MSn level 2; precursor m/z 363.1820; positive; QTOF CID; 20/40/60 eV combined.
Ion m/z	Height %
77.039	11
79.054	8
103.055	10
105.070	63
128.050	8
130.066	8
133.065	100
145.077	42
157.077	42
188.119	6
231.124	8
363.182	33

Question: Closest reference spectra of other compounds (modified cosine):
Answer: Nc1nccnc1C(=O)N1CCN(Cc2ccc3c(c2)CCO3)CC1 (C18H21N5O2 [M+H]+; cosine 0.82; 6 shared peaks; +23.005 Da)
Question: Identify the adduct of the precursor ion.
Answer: [M+H]+
Question: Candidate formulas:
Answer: C10H27FN6O5S (-0.1 ppm), C13H24ClFN8O (+0.4 ppm), C21H22N4O2 (+1.2 ppm), C17H27FO7 (+1.8 ppm), C11H20F2N10O2 (+2.3 ppm); 68 CHNOPSFCl formulas within 10 ppm
Question: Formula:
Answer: C21H22N4O2
Question: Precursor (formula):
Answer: C21H23N4O2+
Question: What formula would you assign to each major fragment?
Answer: 145.077 C9H9N2+, 133.065 C9H9O+, 105.070 C8H9+
Question: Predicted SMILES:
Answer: CN(Cc1cnn(-c2ccccc2)c1)C(=O)NC1CCOc2ccccc21
